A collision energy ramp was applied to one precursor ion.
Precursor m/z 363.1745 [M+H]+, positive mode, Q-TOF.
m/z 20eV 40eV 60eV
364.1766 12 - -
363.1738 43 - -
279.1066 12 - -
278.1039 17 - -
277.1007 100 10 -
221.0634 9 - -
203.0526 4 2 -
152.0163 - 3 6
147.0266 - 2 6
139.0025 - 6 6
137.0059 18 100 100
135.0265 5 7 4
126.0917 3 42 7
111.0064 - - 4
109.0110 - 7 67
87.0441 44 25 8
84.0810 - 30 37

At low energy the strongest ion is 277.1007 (C14H17N2O2S+), but at high energy 137.0059 (C7H5OS+) outgrows it.
1. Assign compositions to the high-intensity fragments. 277.1007 C14H17N2O2S+, 137.0059 C7H5OS+, 126.0917 C7H12NO+, 109.0110 C6H5S+, 84.0810 C5H10N+
2. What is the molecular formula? C19H26N2O3S
3. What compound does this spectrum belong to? N-(1-acetylpiperidin-4-yl)-2-{[(oxolan-2-yl)methyl]sulfanyl}benzamide
4. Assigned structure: C1(CSc2ccccc2C(=O)NC2CCN(C(C)=O)CC2)CCCO1
